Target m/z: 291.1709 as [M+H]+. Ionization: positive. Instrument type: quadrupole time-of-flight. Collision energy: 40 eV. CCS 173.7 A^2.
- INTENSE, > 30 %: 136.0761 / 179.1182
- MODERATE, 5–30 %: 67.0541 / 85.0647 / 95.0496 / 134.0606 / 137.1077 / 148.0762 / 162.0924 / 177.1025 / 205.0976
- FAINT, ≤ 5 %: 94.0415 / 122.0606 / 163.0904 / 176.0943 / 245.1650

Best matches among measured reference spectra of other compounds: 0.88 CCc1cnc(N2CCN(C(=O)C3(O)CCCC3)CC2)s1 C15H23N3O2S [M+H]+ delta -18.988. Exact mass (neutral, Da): 290.1630. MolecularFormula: C16H22N2O3. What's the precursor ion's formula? C16H23N2O3+. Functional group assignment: amide; phenol; alcohol; aniline nitrogen; benzene ring; piperazine. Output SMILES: O=C(N1CCN(c2cccc(O)c2)CC1)C1(O)CCCC1. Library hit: 3-[4-(1-hydroxycyclopentanecarbonyl)piperazin-1-yl]phenol.
